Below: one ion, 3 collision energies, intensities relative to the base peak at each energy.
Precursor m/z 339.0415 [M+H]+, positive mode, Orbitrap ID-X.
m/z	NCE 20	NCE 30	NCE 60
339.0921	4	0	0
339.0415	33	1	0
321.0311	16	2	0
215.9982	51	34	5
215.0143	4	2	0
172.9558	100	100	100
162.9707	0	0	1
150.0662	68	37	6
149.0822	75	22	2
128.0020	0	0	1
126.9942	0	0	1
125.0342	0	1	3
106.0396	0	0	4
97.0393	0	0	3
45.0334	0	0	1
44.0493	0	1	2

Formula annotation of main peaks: 321.0311 C14H11Cl2N4O+; 215.9982 C9H8Cl2NO+; 172.9558 C7H3Cl2O+; 150.0662 C7H8N3O+; 149.0822 C7H9N4+
Formula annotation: C14H12Cl2N4O2
Enter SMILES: O=C(NCCNC(=O)c1ccc(Cl)cc1Cl)c1cnccn1
